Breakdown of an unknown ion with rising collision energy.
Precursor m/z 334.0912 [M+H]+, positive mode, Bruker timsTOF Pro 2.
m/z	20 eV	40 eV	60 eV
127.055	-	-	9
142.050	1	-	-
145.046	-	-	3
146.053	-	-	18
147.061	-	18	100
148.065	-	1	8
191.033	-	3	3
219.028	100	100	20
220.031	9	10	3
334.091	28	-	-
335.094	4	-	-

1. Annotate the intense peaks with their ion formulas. 219.028 C12H8FOS+
2. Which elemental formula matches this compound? C17H16FNO3S
3. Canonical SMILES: Cc1cc(C(=O)N2CCC(C(=O)O)C2)sc1-c1ccc(F)cc1
